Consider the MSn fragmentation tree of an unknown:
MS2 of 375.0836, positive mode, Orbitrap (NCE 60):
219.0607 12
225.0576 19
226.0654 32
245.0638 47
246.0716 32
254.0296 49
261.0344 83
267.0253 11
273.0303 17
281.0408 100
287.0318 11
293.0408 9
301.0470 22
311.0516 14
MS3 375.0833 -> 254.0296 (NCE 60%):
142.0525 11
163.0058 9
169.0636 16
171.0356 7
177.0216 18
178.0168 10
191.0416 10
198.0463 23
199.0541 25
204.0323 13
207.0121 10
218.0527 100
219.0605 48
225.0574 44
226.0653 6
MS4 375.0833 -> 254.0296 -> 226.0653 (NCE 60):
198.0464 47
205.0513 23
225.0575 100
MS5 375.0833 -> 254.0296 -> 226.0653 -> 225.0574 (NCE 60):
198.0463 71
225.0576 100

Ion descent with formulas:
C15H15ClF3N4O2+ -(C4H8FNO2)-> C11H7ClF2N3+
Identify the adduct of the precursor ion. [M+H]+. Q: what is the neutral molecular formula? C15H14ClF3N4O2. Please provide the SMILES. C1C(CO)OCCN1c1c(C#N)c(C(F)(F)F)nc2c(Cl)c(C)[nH]c12.
